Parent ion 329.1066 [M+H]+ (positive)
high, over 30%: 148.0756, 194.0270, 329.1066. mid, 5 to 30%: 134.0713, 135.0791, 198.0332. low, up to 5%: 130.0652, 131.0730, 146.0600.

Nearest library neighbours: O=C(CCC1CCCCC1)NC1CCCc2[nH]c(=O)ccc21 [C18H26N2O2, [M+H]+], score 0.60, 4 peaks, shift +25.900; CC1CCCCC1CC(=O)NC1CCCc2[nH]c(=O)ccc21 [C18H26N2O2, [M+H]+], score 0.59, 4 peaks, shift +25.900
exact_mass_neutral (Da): 328.0994
Candidate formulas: C16H16N4O2S (-0.2 ppm), C12H21FO7S (+0.4 ppm), C15H18ClFN2O3 (+1.0 ppm), C8H18ClFN8OS (-1.1 ppm), C13H22F2O3S2 (+4.5 ppm); 34 CHNOPSFCl formulas within 5 ppm
What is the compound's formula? C16H16N4O2S
Product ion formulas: 198.0332 C7H8N3O2S+; 194.0270 C9H8NO2S+; 135.0791 C7H9N3+; 134.0713 C7H8N3+; 130.0652 C9H8N+
Identify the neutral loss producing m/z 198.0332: C9H9N
Putative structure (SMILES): O=S(=O)(Nc1cnc(C2CC2)nc1)c1cccc2ccn(C)c12
Instrument: Orbitrap ID-X
Collision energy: 20% (normalized)
